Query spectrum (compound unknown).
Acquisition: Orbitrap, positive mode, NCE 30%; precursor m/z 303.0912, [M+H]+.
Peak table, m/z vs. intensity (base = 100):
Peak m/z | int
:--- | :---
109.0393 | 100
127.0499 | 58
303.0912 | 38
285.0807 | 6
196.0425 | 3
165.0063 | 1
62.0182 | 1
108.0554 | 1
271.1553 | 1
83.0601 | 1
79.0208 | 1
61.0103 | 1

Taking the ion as [M+H]+, the neutral mass is 303.0912 - 1.0073 = 302.0839 Da.
26 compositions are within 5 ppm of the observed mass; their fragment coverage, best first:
C14H14N4O2S +0.6 ppm, 99%
C11H15FN4O3S -3.2 ppm, 99%
C11H12F2N4O4 +4.2 ppm, 98%
Explained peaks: C14H14N4O2S ties C11H15FN4O3S. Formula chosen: C14H14N4O2S (+0.6 ppm, RDBE 10).
Subformula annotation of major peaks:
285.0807 C14H13N4OS+, loss of water (H2O)
109.0393 C5H5N2O+, loss of C9H10N2OS
The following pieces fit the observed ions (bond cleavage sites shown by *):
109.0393 *C(=O)c1ccn(C)n1
Output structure COc1ccc(C)c2sc(NC(=O)c3ccn(C)n3)nc12, formula C14H14N4O2S.
